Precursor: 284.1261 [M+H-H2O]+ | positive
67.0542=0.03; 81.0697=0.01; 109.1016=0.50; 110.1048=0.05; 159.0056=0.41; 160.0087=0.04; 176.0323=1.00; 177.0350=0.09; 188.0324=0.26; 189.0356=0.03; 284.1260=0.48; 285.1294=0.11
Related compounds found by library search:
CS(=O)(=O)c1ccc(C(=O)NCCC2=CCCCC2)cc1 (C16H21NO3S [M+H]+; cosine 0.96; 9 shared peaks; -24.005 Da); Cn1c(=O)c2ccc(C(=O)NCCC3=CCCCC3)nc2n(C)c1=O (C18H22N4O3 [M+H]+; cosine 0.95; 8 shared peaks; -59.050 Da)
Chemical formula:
C15H18F3NO2
Fragmentation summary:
176.0323 C7H5F3NO+; 159.0056 C7H2F3O+; 109.1016 C8H13+
Identify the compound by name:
2,4,6-trifluoro-N-[(2-hydroxy-1-methylcyclohexyl)methyl]benzamide
Top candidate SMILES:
CC1(CNC(=O)c2c(F)cc(F)cc2F)CCCCC1O
MS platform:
Bruker timsTOF Pro 2
Collision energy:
20 eV
Collision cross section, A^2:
157.2
